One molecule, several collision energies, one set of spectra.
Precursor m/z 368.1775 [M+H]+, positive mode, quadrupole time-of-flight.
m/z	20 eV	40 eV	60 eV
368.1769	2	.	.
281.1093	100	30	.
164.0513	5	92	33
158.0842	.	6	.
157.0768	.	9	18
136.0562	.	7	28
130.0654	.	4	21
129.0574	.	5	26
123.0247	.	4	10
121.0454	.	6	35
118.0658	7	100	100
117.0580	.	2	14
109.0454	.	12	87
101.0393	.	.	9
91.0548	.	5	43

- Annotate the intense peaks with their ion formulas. 281.1093 C17H14FN2O+; 164.0513 C9H7FNO+; 136.0562 C8H7FN+; 130.0654 C9H8N+; 129.0574 C9H7N+; 109.0454 C7H6F+
- Anyone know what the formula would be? C21H22FN3O2
- Annotation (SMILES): Fc1ccc(-c2cnc(CNc3ccccc3CN3CCOCC3)o2)cc1
